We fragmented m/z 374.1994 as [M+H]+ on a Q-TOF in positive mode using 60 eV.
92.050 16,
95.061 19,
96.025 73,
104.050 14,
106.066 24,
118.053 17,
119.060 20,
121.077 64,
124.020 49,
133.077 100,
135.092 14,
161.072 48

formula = C19H24FN5O2
smiles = Cn1cc(C2C(CNC(=O)c3ncccc3F)CC(=O)N2C(C)(C)C)cn1
